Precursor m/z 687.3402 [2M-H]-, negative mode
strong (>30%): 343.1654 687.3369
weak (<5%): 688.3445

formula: C19H24N2O4
precursor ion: C38H47N4O8-
fragments: 343.1654 C19H23N2O4-
rdbe: 9
instrument: Bruker timsTOF Pro 2
collision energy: 20 eV
ccs: 267.5
